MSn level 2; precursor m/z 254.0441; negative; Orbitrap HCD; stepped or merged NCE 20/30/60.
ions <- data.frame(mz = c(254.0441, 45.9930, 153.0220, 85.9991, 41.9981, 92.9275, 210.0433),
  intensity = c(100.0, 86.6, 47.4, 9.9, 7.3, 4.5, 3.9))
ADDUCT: [M-H]-
FORMULA: C9H10ClN5O2
CLASS: Guanidines
NAME: Imidacloprid
SMILES: c1nc(Cl)ccc1CN1CCN=C1N[N+](=O)[O-]
